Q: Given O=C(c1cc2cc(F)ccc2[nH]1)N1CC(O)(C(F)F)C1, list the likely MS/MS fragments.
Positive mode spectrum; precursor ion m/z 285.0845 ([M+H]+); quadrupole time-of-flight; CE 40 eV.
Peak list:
73.0080,4% "C3H2FO+"
75.0232,3%
100.0199,56% "C4H3FNO+"
107.0296,26%
124.0587,5% "C4H8F2NO+"
134.0408,58% "C5H6F2NO+"
150.0368,10% "C5H6F2NO2+"
162.0357,100%
CCS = 161.7
